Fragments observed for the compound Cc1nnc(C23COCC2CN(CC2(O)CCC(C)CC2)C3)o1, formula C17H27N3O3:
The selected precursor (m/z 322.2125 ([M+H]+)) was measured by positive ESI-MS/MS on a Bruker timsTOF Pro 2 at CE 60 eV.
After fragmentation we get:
intense (>30%): [165.067, 135.056, 108.045, 81.034]
moderate (5-30%): [163.051, 154.098, 137.071, 124.077, 122.061, 109.102, 95.014, 94.066, 81.071, 80.050, 79.055, 67.055]
